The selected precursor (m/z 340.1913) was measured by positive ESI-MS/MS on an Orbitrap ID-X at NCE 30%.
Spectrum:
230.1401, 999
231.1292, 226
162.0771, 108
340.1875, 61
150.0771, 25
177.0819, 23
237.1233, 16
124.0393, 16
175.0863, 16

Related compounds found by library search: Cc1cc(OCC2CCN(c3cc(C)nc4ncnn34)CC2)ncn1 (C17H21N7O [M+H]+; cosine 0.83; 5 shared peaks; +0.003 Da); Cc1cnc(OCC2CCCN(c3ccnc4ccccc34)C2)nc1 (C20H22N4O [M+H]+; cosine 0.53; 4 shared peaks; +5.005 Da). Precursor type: [M+H]+. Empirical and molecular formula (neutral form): C21H25NO3. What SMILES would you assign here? CC1CCN(C(=O)c2cccc(OCCOc3ccccc3)c2)CC1.
